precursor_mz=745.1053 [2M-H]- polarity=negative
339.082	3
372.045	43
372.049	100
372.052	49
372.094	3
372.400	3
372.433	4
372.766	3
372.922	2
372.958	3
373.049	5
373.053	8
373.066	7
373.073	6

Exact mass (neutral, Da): 373.0555
Chemical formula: C17H15N3O3S2
Instrument: Bruker timsTOF Pro 2
Which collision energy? 20 eV
Collision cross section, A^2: 250.9
